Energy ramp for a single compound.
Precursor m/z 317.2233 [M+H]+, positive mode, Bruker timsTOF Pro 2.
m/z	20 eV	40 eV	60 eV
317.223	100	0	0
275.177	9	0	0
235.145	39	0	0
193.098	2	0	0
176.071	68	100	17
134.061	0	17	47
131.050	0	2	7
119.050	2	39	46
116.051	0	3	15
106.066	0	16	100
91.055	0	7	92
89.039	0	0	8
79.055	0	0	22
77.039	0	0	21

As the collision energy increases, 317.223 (C19H29N2O2+) gives way to 106.066 (C7H8N+) as the dominant ion.
FORMULA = C19H28N2O2
SMILES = CC(=O)NCc1cccc(C(=O)N(C(C)C)C2CC(C)(C)C2)c1
